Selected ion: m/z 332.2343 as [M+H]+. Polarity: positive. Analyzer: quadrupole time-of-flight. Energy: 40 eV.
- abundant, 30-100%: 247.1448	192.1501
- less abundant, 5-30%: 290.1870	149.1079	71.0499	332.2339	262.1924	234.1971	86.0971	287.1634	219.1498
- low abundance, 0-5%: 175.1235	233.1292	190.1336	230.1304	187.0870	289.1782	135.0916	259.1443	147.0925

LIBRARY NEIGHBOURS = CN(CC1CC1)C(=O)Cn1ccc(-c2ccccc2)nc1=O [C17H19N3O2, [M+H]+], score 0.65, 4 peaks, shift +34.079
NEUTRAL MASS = 331.2260
CANDIDATE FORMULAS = C16H30FN3O3 (-0.3 ppm), C17H34NO3P (-1.8 ppm), C19H29N3O2 (+3.2 ppm), C14H27F2N7 (-7.8 ppm), C12H26FN9O (+7.8 ppm); 13 CHNOPSFCl formulas within 10 ppm
FORMULA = C19H29N3O2
GROUPS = amide, tertiary amine, aniline nitrogen, benzene ring, piperazine
SMILES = O=C(Nc1cc(C)cc(N2CCN(C(C)C)CC2)c1)C1CCCO1
